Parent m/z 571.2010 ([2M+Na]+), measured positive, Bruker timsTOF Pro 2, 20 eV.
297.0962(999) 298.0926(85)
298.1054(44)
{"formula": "C13H14N4O3", "precursor_ion": "C26H28N8NaO6+", "rdbe": "9"}
